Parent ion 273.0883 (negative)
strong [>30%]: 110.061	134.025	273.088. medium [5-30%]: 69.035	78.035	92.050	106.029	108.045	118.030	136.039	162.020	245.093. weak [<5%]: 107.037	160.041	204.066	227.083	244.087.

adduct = [M-H]-
candidate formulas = C14H14N2O4 (+0.8 ppm), C11H15FN2O5 (-3.4 ppm), C7H11F5N6 (-3.5 ppm), C13H17F2O2P (+7.9 ppm), C14H14F4O (-9.1 ppm); 33 CHNOPSFCl formulas within 10 ppm
formula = C14H14N2O4
smiles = Cc1noc(C)c1CC(=O)Nc1ccc2c(c1)OCO2
instrument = Bruker timsTOF Pro 2
collision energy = 20/40/60 eV combined
ccs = 165.7
